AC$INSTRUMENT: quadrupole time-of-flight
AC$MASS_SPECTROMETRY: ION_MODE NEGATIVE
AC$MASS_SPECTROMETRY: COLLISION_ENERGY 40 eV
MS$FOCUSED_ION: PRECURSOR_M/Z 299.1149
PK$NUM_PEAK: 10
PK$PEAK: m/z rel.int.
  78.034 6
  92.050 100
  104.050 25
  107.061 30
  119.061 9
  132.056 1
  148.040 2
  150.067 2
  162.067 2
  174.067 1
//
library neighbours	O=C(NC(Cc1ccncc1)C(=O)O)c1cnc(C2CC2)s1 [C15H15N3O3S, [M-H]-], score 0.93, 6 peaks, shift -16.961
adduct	[M-H]-
formula	C15H16N4O3
name	2-[(2,4-dimethylpyrimidin-5-yl)formamido]-3-(pyridin-4-yl)propanoic acid
smiles	c1cnccc1CC(NC(=O)c1cnc(C)nc1C)C(=O)O
